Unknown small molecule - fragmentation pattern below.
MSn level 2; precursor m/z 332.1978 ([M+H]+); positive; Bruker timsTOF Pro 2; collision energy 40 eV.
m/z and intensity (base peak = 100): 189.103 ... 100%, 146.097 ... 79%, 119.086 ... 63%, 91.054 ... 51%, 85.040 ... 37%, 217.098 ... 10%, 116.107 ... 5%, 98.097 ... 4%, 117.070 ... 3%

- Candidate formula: C18H25N3O3
- Which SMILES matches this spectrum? CC1CCC(O)CN1C(=O)CN1CCC(c2ccccc2)NC1=O
